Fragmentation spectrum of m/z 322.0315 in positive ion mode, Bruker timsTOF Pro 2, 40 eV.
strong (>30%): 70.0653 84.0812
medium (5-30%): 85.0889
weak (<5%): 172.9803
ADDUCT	[M+H]+
NEUTRAL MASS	321.0238
FORMULA	C12H13ClFNO4S
SMILES	CCN(C1CC1)S(=O)(=O)c1cc(F)c(Cl)c(C(=O)O)c1
